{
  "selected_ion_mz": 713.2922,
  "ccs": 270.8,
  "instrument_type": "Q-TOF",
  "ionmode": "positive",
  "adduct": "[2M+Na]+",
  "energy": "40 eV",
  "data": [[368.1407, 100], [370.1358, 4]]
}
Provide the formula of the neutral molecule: C18H23N3O2S
